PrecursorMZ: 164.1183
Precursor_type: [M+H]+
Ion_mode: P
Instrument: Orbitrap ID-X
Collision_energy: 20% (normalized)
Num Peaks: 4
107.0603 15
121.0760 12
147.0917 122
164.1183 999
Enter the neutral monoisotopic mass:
163.1109
The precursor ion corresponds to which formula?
C9H14N3+
Major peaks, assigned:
147.0917 C9H11N2+
m/z 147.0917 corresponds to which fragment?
C9H11N2+
What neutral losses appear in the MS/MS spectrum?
H3N (ammonia) to 147.0917
Which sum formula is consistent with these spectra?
C9H13N3
Ring/double-bond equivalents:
5
Which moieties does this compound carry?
primary amine, pyridine, pyrrolidine
Annotation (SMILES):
NC1CCN(c2cccnc2)C1
